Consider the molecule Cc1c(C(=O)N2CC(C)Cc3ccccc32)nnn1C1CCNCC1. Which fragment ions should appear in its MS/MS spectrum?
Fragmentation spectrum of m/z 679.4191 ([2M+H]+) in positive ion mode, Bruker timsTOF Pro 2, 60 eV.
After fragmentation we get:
Big peaks	257.1402 [C14H17N4O+] 229.1342 188.1076 84.0818 [C5H10N+]
Mid-size peaks	340.2147 [C19H26N5O+] 214.1234 201.1387 193.1089 [C9H13N4O+] 187.0864 146.0613 [C9H8NO+] 82.0664 [C5H8N+]
Small peaks	199.1227 186.1274 160.1128 148.1138 [C10H14N+] 144.0805 [C10H10N+]
CCS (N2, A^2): 267.6
